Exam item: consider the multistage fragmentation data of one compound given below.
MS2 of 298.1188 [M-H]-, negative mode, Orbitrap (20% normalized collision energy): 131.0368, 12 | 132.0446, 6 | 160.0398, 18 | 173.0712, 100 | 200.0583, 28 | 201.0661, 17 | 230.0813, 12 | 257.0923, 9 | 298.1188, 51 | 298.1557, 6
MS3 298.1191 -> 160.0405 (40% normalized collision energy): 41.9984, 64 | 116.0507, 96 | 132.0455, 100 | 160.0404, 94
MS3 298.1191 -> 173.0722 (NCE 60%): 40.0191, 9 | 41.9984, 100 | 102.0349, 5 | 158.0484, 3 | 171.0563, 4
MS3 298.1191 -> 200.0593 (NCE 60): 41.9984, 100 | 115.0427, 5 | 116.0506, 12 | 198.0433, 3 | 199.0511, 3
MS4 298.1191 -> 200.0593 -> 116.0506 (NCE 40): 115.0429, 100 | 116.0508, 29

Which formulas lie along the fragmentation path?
C16H16N3O3- -(C7H10N2O)-> C9H6NO2-
C16H16N3O3- -(C6H7NO2)-> C10H9N2O-
C16H16N3O3- -(C5H8NO)-> C11H8N2O2- -(C3H2NO2)-> C8H6N-
FORMULA	C16H17N3O3
SMILES	Cc1noc(-c2ccccc2)c1NC(=O)C1CCNC(=O)C1
